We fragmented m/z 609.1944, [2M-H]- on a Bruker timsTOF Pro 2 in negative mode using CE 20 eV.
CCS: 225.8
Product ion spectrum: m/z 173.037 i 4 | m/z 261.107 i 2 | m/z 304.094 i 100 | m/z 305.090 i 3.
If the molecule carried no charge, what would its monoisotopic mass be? 305.1012. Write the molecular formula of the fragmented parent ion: C28H29N6O10-. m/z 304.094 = C14H14N3O5-. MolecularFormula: C14H15N3O5. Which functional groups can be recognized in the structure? carboxylic acid, amide, benzene ring, morpholine, imidazole. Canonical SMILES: O=C(O)C1COCCN1C(=O)Cn1c(=O)[nH]c2ccccc21.
